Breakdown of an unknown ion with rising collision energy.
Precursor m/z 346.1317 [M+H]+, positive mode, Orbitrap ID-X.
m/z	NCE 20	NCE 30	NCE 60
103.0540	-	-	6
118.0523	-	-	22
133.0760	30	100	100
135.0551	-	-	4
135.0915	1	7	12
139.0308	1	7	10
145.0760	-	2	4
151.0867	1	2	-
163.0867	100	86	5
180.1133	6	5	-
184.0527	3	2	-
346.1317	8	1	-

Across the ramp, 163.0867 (C9H11N2O+) is the base peak at the low end and 133.0760 (C8H9N2+) at the high end.
- Peak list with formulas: 163.0867 C9H11N2O+, 139.0308 C8H8Cl+, 135.0915 C8H11N2+, 133.0760 C8H9N2+, 118.0523 C7H6N2+
- Best-fit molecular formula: C18H20ClN3O2
- Inferred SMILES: O=C(CCc1cccc(Cl)c1)NC1(c2ncccn2)CCOCC1
- Known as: 3-(3-chlorophenyl)-N-[4-(pyrimidin-2-yl)oxan-4-yl]propanamide
